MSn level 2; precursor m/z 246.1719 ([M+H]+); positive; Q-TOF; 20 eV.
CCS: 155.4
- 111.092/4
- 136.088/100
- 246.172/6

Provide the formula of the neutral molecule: C13H19N5. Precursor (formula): C13H20N5+. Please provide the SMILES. Cc1cnc(NCCn2ccnc2C(C)C)nc1. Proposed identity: 5-methyl-N-{2-[2-(propan-2-yl)-1H-imidazol-1-yl]ethyl}pyrimidin-2-amine.
